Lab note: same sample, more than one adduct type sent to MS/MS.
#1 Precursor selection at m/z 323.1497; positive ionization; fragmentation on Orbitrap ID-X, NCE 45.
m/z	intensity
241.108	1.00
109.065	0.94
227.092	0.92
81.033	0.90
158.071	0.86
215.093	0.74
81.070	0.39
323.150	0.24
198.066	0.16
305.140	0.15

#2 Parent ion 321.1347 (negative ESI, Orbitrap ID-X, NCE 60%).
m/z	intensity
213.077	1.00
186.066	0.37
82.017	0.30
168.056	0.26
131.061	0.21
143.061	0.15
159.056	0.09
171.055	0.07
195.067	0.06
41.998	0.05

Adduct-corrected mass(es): 322.1424 from 323.1497 as [M+H]+; 322.1420 from 321.1347 as [M-H]-.
Empirical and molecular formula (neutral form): C18H18N4O2. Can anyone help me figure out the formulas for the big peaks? from the [M+H]+ precursor, 241.108 C13H13N4O+; 227.092 C12H11N4O+; 158.071 C9H8N3+; 109.065 C7H9O+; 81.033 C5H5O+. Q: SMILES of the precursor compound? CC(Cc1ccco1)N1CC(O)=C(c2nc3ccccc3[nH]2)C1=N.
